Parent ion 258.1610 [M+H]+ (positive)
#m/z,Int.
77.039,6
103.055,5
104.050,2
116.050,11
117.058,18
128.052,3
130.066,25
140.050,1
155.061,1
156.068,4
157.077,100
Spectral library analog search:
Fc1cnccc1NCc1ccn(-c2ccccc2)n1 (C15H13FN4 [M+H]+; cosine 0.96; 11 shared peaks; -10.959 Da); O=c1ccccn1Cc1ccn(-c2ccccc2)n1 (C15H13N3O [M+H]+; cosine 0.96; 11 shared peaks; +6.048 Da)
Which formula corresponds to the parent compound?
C15H19N3O
Elemental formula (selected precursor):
C15H20N3O+
Elucidated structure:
COC1CCN(Cc2ccn(-c3ccccc3)n2)C1
Instrument:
Bruker timsTOF Pro 2
Energy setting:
40 eV
Collision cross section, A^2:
161.9
